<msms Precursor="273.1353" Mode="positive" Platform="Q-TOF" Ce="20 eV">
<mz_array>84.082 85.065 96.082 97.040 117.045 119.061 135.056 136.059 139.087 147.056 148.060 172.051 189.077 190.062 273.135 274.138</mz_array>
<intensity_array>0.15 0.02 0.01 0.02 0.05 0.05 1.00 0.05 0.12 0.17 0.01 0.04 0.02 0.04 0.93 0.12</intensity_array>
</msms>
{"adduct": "[M+H]+", "neutral_mass": "272.1273", "candidate_formulas": "C6H18ClFN8O (+1.5 ppm), C14H16N4O2 (+2.6 ppm), C10H22ClFN2O3 (-8.4 ppm), C11H20N4O2S (-9.8 ppm); 20 CHNOPSFCl formulas within 10 ppm", "formula": "C14H16N4O2", "smiles": "Cc1ccn(Cc2noc(CC(C)C)n2)c(=O)c1C#N"}
